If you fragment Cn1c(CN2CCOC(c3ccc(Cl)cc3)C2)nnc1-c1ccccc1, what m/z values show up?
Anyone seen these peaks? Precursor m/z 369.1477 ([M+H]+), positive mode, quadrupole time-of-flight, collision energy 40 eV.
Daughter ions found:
# high
210.069 [C11H13ClNO+]; 180.059 [C10H11ClN+]; 160.088
# mid
139.032 [C8H8Cl+]; 125.016 [C7H6Cl+]; 151.032 [C9H8Cl+]
# low
130.066 [C9H8N+]; 145.089 [C10H11N+]; 103.055 [C8H7+]; 152.028 [C8H7ClN+]; 117.071 [C9H9+]
CCS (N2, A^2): 191.5
